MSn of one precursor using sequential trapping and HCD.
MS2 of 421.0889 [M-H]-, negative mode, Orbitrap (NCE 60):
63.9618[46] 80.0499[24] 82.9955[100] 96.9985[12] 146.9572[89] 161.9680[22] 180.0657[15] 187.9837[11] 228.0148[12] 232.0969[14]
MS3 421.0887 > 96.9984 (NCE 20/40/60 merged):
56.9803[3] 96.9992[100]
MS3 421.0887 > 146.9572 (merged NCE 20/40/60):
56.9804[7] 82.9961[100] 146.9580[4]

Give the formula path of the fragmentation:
C19H21N2O5S2- -(C15H18NO5S)-> C4H3NS-
C19H21N2O5S2- -(C15H18N2O3)-> C4H3O2S2-
1. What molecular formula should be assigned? C19H22N2O5S2
2. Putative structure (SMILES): COc1cc(OC)cc(C(=O)N2CC3CC2CC3NS(=O)(=O)c2cccs2)c1
